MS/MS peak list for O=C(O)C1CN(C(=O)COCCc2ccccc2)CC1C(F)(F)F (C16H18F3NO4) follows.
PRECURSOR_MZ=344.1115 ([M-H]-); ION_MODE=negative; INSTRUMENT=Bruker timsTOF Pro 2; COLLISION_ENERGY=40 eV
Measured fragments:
74.0240=0.59 (C2H4NO2-)
86.0238=1.00 (C3H4NO2-)
90.0337=0.16
94.0300=0.24 (C5H4NO-)
108.0446=0.40 (C6H6NO-)
109.0269=0.65 (C4H4F3-)
113.0043=0.46 (C5H2FO2-)
118.0299=0.12
122.0247=0.14 (C6H4NO2-)
134.0246=0.19 (C7H4NO2-)
135.0325=0.49 (C7H5NO2-)
136.0404=0.61 (C7H6NO2-)
138.0366=0.26
142.0314=0.12 (C6H5FNO2-)
162.0357=0.21
182.0438=0.54 (C6H7F3NO2-)
